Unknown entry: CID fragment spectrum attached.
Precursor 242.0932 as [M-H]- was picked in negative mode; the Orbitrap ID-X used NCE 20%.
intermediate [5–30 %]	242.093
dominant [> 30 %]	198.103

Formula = C13H13N3O2
Smiles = O=C(O)C1CCc2nnc(-c3ccccc3)n2C1
